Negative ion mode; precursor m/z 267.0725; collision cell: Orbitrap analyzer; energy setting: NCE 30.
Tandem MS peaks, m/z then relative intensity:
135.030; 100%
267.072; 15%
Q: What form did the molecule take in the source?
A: [M-H]-
Q: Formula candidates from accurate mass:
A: C11H19ClFO2P (+0.9 ppm), C9H15F2N2O3P (+3.5 ppm), C10H12N4O5 (-3.7 ppm), C6H8F4N8 (-3.8 ppm), C15H18Cl2 (+4.6 ppm); 14 CHNOPSFCl formulas within 5 ppm
Q: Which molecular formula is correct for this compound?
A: C10H12N4O5
Q: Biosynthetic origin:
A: Carbohydrates > Nucleosides > Purine nucleos(t)ides
Q: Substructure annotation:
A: alcohol, imidazole, pyrimidine
Q: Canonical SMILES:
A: O=c1nc[nH]c2c1ncn2C1OC(CO)C(O)C1O
Q: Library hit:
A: inosine
Q: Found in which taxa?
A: Homo sapiens, Fritillaria thunbergii, Escherichia coli, Caenorhabditis elegans and 9 more
